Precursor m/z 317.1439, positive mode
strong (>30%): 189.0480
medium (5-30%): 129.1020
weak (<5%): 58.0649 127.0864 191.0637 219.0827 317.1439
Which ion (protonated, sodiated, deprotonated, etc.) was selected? [M+H]+. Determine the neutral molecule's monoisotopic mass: 316.1358. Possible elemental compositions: C11H15F3N8 (-1.8 ppm), C16H20N4OS (+2.7 ppm), C15H22ClFN2O2 (+3.9 ppm), C10H22F2N4O3S (-4.6 ppm); 21 CHNOPSFCl formulas within 5 ppm. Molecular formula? C16H20N4OS. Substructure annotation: lactam, tertiary amine, aniline nitrogen, benzene ring, thiazole. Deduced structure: CN1CCC(N(C)Cc2csc(Nc3ccccc3)n2)C1=O. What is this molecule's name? 1-methyl-3-[methyl({[2-(phenylamino)-1,3-thiazol-4-yl]methyl})amino]pyrrolidin-2-one. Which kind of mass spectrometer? Orbitrap ID-X. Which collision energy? NCE 30.
